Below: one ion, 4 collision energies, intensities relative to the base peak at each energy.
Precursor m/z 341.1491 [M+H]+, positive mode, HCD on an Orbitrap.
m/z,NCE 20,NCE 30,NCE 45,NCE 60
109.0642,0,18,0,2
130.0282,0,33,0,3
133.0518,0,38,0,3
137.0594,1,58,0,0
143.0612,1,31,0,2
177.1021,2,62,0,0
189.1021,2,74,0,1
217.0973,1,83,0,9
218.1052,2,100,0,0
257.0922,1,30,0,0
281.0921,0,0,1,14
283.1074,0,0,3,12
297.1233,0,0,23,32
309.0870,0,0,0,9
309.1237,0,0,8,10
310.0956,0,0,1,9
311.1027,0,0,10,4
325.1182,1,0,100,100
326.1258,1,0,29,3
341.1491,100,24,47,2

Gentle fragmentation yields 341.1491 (C19H21N2O4+) as the main ion, while stronger fragmentation makes 325.1182 (C18H17N2O4+) the main ion.
Write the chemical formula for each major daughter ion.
326.1258 C18H18N2O4+; 325.1182 C18H17N2O4+; 311.1027 C17H15N2O4+; 297.1233 C17H17N2O3+; 283.1074 C16H15N2O3+; 281.0921 C16H13N2O3+; 137.0594 C8H9O2+; 133.0518 C8H7NO+
So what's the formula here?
C19H20N2O4
Inferred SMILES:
c12cc(OC)c(OC)cc1ccc(-c1cc(OC)c(OC)cc1N)n2
